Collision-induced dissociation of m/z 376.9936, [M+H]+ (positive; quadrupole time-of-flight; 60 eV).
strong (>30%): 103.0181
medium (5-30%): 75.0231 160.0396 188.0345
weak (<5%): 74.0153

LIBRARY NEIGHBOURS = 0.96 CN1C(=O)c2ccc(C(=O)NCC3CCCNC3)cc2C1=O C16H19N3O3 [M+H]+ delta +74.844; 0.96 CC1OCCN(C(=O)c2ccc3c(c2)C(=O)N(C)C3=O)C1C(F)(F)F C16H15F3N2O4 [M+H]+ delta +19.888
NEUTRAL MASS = 375.9859
FORMULA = C16H10BrFN2O3
FRAGMENTS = 160.0396 C9H6NO2+; 103.0181 C7H3O+; 75.0231 C6H3+
SMILES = CN1C(=O)c2ccc(C(=O)Nc3ccc(Br)cc3F)cc2C1=O
